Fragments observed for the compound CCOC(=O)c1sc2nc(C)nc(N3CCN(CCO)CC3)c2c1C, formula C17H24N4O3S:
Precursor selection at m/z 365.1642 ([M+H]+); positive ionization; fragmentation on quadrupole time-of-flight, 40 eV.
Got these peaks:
S > 30 %: m/z 250.065 [C11H12N3O2S+]
M 5–30 %: m/z 209.038 [C9H9N2O2S+]; 252.063; 276.080 [C13H14N3O2S+]; 278.096 [C13H16N3O2S+]; 337.132 [C15H21N4O3S+]
W ≤ 5 %: m/z 88.076 [C4H10NO+]; 114.092 [C6H12NO+]; 206.075 [C10H12N3S+]; 207.023 [C9H7N2O2S+]; 365.163 [C17H25N4O3S+]
